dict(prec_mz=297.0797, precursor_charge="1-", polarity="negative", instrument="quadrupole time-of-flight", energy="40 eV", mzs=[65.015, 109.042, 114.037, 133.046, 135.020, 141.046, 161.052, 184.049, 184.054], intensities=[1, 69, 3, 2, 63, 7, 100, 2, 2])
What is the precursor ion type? [M-H]-. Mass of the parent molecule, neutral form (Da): 298.0866. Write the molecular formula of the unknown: C15H11FN4O2. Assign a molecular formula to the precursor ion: C15H10FN4O2-. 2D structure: O=C(Nc1ncccc1O)c1c[nH]nc1-c1ccccc1F.
